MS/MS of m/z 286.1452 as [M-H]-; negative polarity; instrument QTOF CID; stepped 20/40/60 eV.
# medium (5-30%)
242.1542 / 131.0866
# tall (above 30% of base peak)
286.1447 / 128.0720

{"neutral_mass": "287.1521", "candidate_formulas": "C9H23ClFN5O2 (+0.2 ppm), C17H21NO3 (+1.2 ppm), C14H22FNO4 (-2.8 ppm), C12H22ClN5O (+4.1 ppm), C15H20F3NO (+9.7 ppm); 16 CHNOPSFCl formulas within 10 ppm", "formula": "C17H21NO3", "fragments": "242.1542 C16H20NO-, 131.0866 C10H11-, 128.0720 C6H10NO2-", "neutral_losses": "CO2 (carbon dioxide) to 242.1542", "rdbe": "8", "smiles": "CC1(C(=O)O)CCN(C(=O)C2CCCc3ccccc32)C1"}
